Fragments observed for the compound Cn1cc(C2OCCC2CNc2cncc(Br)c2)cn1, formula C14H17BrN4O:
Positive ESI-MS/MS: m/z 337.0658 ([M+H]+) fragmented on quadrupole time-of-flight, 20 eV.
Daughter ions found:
337.0661 999 C14H18BrN4O+
186.9870 339 C6H8BrN2+
184.9714 273 C6H6BrN2+
151.0872 265 C8H11N2O+
153.1028 236 C8H13N2O+
Ion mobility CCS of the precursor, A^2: 173.2
